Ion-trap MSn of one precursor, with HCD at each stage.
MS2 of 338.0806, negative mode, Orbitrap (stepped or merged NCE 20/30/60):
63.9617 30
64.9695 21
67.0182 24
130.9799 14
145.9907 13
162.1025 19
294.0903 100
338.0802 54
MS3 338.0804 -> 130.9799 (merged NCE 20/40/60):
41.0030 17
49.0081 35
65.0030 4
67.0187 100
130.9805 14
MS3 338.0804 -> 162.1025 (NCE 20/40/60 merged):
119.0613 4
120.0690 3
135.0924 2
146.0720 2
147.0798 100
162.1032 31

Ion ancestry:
C14H16N3O5S- -(C10H13N3O2)-> C4H3O3S-
C14H16N3O5S- -(C5H4O5S)-> C9H12N3-
adduct	[M-H]-
formula	C14H17N3O5S
smiles	Cn1cc(C(=O)O)c(C2CCCN(S(=O)(=O)c3ccoc3)C2)n1
